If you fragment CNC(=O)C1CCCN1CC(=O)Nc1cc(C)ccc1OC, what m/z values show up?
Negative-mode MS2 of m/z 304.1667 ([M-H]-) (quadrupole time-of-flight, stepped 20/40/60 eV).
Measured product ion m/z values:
121.0536  999 (C7H7NO-) / 136.0758  109 (C8H10NO-) / 167.0793  95 / 148.0375  53 (C8H6NO2-) / 157.0790  23
